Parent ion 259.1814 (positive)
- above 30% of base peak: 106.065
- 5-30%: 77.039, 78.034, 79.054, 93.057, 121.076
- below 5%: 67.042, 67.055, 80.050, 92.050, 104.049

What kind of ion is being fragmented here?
[M+H]+
State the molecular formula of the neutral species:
C16H22N2O
Major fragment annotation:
106.065 C7H8N+, 93.057 C6H7N+, 79.054 C6H7+, 78.034 C5H4N+, 77.039 C6H5+
Which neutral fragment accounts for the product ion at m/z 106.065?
C9H15NO
Please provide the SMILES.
C=CCC1(C(=O)NCCc2cccnc2)CCCC1
Which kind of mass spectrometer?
Bruker timsTOF Pro 2
CE:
60 eV
Collision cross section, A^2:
162.6
